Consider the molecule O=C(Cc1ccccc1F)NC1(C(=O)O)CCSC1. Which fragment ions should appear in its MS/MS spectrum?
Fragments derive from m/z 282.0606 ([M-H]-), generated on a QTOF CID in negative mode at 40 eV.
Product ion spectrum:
Ion m/z: 109.046; 130.066; 102.038; 146.028; 172.078; 135.025; 131.038
int: 100.0; 57.0; 19.0; 18.1; 12.7; 3.1; 2.3
ion: C7H6F-; -; C4H8NS-; C5H8NO2S-; -; C8H4FO-; C8H5NO-
Collision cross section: 229.9
